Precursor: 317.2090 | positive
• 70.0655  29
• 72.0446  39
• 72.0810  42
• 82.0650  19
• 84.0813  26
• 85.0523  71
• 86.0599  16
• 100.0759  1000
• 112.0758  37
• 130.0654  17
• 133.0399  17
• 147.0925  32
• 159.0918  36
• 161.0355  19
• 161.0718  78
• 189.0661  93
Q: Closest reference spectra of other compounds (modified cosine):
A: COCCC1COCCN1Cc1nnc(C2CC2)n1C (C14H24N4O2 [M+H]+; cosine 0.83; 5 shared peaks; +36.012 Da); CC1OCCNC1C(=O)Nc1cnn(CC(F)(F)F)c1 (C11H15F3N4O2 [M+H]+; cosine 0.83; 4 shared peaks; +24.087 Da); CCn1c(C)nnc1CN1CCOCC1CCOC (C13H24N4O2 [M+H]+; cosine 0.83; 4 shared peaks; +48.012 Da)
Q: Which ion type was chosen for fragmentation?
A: [M+H]+
Q: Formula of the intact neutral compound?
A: C16H24N6O
Q: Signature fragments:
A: 100.0759 = methylene-morpholinium
Q: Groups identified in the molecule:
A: secondary amine; tertiary amine; benzene ring; morpholine
Q: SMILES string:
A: Cc1cccc(C)c1-n1nnnc1CNCC1CN(C)CCO1
Q: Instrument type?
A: Bruker timsTOF Pro 2
Q: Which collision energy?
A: 40 eV
Q: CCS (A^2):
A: 172.3
